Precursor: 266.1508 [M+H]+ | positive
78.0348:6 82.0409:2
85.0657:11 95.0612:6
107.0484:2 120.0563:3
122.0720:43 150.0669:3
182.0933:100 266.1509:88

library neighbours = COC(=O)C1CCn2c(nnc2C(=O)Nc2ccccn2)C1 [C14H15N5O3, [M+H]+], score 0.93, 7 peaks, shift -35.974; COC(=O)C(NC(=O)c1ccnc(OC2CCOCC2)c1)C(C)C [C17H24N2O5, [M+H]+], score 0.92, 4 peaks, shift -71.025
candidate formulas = C13H19N3O3 (+3.3 ppm), C11H16FN7 (-6.0 ppm), C8H20ClN7O (+6.6 ppm), C10H23N3O3S (-9.4 ppm); 11 CHNOPSFCl formulas within 10 ppm
formula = C13H19N3O3
groups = ester; methoxy
smiles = COC(=O)C1CCn2c(nnc2C2(C)CCCO2)C1
name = methyl 3-(2-methyloxolan-2-yl)-5H,6H,7H,8H-[1,2,4]triazolo[4,3-a]pyridine-7-carboxylate
instrument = Bruker timsTOF Pro 2
collision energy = 20/40/60 eV combined
ccs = 157.7
